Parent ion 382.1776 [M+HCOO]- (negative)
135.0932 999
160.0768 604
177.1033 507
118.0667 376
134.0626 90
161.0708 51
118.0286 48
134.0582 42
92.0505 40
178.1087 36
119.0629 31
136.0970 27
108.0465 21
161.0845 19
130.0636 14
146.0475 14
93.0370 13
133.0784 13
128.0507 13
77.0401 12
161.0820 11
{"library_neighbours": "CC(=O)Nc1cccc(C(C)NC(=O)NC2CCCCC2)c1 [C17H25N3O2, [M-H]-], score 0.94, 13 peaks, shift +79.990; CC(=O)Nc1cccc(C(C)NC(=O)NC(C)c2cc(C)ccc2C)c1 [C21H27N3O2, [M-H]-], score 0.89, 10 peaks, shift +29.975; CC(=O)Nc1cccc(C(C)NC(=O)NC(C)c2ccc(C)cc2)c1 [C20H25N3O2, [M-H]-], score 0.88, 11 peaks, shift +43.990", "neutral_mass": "337.1790", "formula": "C20H23N3O2", "fragments": "177.1033 C10H13N2O-, 160.0768 C10H10NO-, 135.0932 C8H11N2-, 134.0626 C8H8NO-, 119.0629 C7H7N2-, 118.0667 C8H8N-, 92.0505 C6H6N-", "smiles": "CC(=O)Nc1cccc(C(C)NC(=O)NC2CCc3ccccc32)c1", "name": "N-[3-(1-{[(2,3-dihydro-1H-inden-1-yl)carbamoyl]amino}ethyl)phenyl]acetamide", "instrument": "Bruker timsTOF Pro 2", "collision_energy": "60 eV", "ccs": "193.2"}
